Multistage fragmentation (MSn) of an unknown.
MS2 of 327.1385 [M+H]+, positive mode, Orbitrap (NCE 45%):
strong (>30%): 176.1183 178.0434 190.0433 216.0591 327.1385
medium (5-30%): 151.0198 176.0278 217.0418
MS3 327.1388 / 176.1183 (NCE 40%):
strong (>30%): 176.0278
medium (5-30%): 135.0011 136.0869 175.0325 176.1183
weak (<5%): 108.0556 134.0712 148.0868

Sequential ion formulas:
C16H19N6S+, minus C6H5N3S gives C10H14N3+
1. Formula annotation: C16H18N6S
2. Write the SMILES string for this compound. c1nc(N2CCC(c3nncn3C3CC3)CC2)c2ccsc2n1
